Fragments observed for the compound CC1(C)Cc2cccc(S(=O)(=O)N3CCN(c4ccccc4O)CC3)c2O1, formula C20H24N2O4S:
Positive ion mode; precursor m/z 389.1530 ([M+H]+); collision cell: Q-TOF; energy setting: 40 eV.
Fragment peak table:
{"peakList": [[136.0764,100],[178.1109,15],[179.1184,9],[134.0609,6],[148.0768,5],[149.0832,4],[120.0452,4]]}
CCS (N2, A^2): 193.1
